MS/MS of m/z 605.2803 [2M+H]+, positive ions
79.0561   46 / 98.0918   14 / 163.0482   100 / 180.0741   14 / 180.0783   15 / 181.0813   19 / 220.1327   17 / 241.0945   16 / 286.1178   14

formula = C13H17F3N4O
fragments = 180.0741 C6H9F3N3+, 163.0482 C6H6F3N2+
rdbe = 6
smiles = Cn1nc(CNC(=O)C2CC(N)C3CC23)cc1C(F)(F)F
instrument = Bruker timsTOF Pro 2
collision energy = 60 eV
ccs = 245.3
